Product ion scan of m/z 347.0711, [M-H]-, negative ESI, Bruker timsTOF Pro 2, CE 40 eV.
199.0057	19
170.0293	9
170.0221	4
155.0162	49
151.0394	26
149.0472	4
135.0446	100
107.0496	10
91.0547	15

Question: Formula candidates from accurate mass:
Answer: C16H16N2O5S (+1.1 ppm), C19H21ClS2 (+3.0 ppm), C12H10ClFN10 (+6.1 ppm), C15H17N4O2PS (-7.5 ppm); 116 CHNOPSFCl formulas within 10 ppm
Question: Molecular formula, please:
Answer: C16H16N2O5S
Question: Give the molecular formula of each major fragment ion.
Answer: 199.0057 C8H7O4S-, 155.0162 C7H7O2S-, 135.0446 C8H7O2-
Question: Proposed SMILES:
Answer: Cc1cc(C(=O)O)ccc1S(=O)(=O)NC(C(N)=O)c1ccccc1
Question: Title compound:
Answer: 4-{[carbamoyl(phenyl)methyl]sulfamoyl}-3-methylbenzoic acid
